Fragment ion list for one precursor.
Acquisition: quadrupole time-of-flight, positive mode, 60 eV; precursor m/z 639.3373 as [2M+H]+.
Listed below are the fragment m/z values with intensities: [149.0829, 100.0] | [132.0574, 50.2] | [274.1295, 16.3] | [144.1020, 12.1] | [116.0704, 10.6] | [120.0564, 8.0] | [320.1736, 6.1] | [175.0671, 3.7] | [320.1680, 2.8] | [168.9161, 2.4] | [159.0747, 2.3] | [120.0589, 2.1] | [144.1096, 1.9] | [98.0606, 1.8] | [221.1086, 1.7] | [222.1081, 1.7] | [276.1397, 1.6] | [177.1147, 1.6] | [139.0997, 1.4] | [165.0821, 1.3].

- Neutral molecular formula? C15H21N5O3
- Suggested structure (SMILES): C(NC(=O)OCC)(C(=O)NCc1nnc2ccccn12)C(C)C
- Identified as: ethyl N-{2-methyl-1-[({[1,2,4]triazolo[4,3-a]pyridin-3-yl}methyl)carbamoyl]propyl}carbamate
